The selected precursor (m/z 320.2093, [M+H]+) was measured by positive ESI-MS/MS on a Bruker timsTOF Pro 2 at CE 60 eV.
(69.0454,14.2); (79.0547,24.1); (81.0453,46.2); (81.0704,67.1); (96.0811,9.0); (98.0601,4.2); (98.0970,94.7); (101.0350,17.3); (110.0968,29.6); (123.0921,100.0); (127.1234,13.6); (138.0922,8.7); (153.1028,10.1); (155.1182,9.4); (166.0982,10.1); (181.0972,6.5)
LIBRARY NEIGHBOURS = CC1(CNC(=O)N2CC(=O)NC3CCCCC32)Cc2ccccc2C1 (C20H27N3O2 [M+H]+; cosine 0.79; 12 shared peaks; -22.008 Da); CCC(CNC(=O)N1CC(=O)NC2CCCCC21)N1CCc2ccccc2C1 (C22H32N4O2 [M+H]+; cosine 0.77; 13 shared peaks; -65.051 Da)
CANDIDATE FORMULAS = C13H26FN5O3 (+0.2 ppm), C14H30N3O3P (-1.4 ppm), C16H25N5O2 (+3.8 ppm), C11H23F2N9 (-7.6 ppm); 12 CHNOPSFCl formulas within 10 ppm
FORMULA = C16H25N5O2
FRAGMENTS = 123.0921 C7H11N2+, 110.0968 C7H12N+, 101.0350 C3H5N2O2+, 98.0970 C6H12N+, 81.0704 C6H9+, 81.0453 C4H5N2+, 79.0547 C6H7+, 69.0454 C3H5N2+
NAME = N-[2-methyl-3-(1H-pyrazol-1-yl)propyl]-3-oxo-decahydroquinoxaline-1-carboxamide
SMILES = CC(CNC(=O)N1CC(=O)NC2CCCCC21)Cn1cccn1
